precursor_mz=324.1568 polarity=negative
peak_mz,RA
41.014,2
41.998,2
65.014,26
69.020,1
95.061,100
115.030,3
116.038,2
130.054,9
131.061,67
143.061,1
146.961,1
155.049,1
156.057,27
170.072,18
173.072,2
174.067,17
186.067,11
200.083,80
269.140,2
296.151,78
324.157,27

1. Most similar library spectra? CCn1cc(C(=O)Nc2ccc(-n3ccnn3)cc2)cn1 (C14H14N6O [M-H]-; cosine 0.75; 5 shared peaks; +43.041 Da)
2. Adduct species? [M-H]-
3. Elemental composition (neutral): C16H19N7O
4. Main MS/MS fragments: 95.061 C5H7N2-
5. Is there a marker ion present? 41.998 = cyanate
6. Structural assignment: Cc1cc(C)n(CCNC(=O)c2ccc(C)c(-n3cnnn3)c2)n1
7. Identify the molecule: EiM08-40251
8. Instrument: Orbitrap ID-X, MSn scans merged into one pseudo-MS2
9. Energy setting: stepped or merged NCE 20/30/40/60
